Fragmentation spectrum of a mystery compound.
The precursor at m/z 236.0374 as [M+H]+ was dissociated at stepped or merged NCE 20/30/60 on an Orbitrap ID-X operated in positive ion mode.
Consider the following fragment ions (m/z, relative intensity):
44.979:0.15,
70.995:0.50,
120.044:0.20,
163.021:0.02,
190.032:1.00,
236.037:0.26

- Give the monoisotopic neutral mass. 235.0303
- What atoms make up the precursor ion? C11H10NO3S+
- Interpret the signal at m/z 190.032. C10H8NOS+
- Which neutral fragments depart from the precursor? CH2O2 (formic acid (or H2O + CO)) to 190.032
- Molecular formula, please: C11H9NO3S
- Rings/DBs: 8
- Detected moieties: carboxylic acid, phenol, benzene ring, thiazole
- Output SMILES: c1sc(-c2ccc(O)cc2)nc1CC(=O)O
